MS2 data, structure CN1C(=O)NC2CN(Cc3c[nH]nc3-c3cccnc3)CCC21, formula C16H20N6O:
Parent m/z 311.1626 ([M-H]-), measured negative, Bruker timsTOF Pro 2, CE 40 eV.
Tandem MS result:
73.0398 3 C2H5N2O-
95.0620 6 C5H7N2-
128.0495 2
144.0572 12 C8H6N3-
152.0823 28 C7H10N3O-
154.0983 100 C7H12N3O-
156.0564 9 C9H6N3-
157.0635 49
158.0710 13 C9H8N3-
311.1659 5
